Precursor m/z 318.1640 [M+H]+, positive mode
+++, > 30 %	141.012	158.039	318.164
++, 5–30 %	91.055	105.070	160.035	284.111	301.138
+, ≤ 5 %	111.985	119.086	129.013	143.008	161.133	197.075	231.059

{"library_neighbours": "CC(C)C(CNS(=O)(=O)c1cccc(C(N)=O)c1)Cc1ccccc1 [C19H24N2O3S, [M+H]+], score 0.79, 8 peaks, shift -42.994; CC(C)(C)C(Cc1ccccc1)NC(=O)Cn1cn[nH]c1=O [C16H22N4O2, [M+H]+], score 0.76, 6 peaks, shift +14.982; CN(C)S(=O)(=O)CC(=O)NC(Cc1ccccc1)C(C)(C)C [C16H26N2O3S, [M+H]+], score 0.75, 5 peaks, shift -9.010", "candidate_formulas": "C17H23N3OS (+1.7 ppm), C11H26Cl2FN5 (+5.7 ppm), C19H24ClNO (+6.6 ppm); 30 CHNOPSFCl formulas within 10 ppm", "formula": "C17H23N3OS", "neutral_losses": "H3N (ammonia) to 301.138", "diagnostic_ions": "91.055 = benzyl/tropylium", "smiles": "CCCC(CCc1ccccc1)NC(=O)c1csc(CN)n1", "instrument": "Bruker timsTOF Pro 2", "collision_energy": "20 eV", "ccs": "176.2"}
